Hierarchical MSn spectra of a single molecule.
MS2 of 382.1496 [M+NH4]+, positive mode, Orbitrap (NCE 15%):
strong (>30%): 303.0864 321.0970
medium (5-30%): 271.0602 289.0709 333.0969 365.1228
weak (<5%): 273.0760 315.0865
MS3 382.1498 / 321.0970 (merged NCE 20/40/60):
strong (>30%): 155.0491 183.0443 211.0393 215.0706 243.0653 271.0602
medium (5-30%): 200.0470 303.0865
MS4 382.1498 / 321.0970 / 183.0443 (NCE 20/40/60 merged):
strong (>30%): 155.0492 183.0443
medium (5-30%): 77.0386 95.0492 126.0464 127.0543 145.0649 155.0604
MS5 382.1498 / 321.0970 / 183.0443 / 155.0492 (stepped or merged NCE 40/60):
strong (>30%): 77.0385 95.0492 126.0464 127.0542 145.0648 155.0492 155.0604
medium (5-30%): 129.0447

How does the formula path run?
C18H24NO8+, minus C2H7NO gives C16H17O7+, minus C4H10O5 gives C12H7O2+, minus CO gives C11H7O+
What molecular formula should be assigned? C18H20O8. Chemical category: Benzenoids > Indanes > Indanones. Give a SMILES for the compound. COC(=O)CC1CC2(C(=O)c3c(O)cccc3C2(O)C(=O)OC)C(C)O1.
